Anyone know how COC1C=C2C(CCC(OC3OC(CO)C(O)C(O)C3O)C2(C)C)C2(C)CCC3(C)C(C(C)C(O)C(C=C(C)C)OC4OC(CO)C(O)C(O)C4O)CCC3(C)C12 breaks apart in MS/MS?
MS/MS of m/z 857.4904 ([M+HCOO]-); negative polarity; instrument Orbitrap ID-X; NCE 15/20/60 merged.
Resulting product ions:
Abundant (30-100%): 59.013 [C2H3O2-] 71.013 [C3H3O2-] | Less abundant (5-30%): 73.029 [C3H5O2-] 89.024 [C3H5O3-] 101.024 [C4H5O3-] 119.035 [C4H7O4-]
